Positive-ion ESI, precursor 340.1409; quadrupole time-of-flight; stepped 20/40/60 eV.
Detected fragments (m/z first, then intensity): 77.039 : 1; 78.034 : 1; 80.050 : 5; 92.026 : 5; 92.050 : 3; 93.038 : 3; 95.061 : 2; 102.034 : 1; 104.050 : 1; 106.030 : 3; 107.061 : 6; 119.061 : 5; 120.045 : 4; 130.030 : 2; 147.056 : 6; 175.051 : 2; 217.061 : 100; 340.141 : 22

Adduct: [M+H]+
Formula: C17H17N5O3
Fragments: 217.061 C11H9N2O3+; 147.056 C8H7N2O+; 107.061 C6H7N2+; 92.026 C4H2N3+; 80.050 C5H6N+
Smiles: Cc1nc(COc2cccc(C(=O)N3CCc4[nH]ncc4C3)c2)no1
